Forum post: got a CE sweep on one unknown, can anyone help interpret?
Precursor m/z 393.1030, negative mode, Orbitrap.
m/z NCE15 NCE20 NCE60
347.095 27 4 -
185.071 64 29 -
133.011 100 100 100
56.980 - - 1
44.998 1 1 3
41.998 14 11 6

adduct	[M+HCOO]-
fragments	41.998 CNO-
formula	C19H16N4OS
class	Organoheterocyclic compounds > Indoles and derivatives > Indoles
smiles	O=C(NCCc1c[nH]c2ccccc12)c1snnc1-c1ccccc1
name	EiM08-12314
